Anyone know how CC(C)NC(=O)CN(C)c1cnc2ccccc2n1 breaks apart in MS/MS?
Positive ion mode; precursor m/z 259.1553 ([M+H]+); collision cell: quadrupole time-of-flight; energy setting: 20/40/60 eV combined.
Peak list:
- high (30-100%): 200.0821, 172.0873, 131.0606, 129.0451, 102.0338
- mid (5-30%): 259.1556, 145.0761, 104.0493
